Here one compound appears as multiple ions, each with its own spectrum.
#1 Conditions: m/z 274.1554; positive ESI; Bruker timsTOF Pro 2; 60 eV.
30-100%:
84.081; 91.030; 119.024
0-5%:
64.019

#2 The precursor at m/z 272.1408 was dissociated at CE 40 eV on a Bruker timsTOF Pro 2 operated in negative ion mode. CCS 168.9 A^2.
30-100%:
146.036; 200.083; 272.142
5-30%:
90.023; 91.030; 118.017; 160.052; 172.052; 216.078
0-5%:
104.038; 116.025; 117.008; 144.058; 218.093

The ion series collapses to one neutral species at 273.1481 from 274.1554 as [M+H]+; 273.1481 from 272.1408 as [M-H]-.
1. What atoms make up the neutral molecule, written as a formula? C15H19N3O2
2. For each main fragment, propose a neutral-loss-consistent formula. from the [M+H]+ precursor, 119.024 C6H3N2O+, 91.030 C5H3N2+, 84.081 C5H10N+
3. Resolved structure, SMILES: N#Cc1cc(C(=O)N2CCCC(OCC3CC3)C2)c[nH]1
